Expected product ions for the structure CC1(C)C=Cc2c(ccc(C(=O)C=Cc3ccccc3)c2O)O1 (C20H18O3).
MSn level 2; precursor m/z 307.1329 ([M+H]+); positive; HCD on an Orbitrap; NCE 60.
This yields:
strong (>30%): 91.054 [C7H7+] 103.054 [C8H7+] 131.049 [C9H7O+] 147.080 [C10H11O+] 149.023 161.023 [C9H5O3+] 203.070 [C12H11O3+]
medium (5-30%): 129.070 [C10H9+] 151.039 160.052 [C10H8O2+] 161.060 [C10H9O2+]
